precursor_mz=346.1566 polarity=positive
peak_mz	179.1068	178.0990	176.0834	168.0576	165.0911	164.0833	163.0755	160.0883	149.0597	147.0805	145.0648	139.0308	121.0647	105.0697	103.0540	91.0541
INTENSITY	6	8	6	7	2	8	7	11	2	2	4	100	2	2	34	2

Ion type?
[M+H]+
Candidate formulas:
C20H24ClNO2 (-0.7 ppm), C9H22F2N7O3P (+1.0 ppm), C18H20FN3O3 (+1.3 ppm), C15H24ClF4NO (+3.1 ppm); 27 CHNOPSFCl formulas within 5 ppm
Which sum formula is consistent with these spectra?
C20H24ClNO2
Single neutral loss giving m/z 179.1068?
C9H10ClN
Structure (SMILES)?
COc1cc2c(cc1OC)C(C)N(CCc1ccc(Cl)cc1)CC2
Instrument:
Orbitrap ID-X
Collision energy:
60% (normalized)
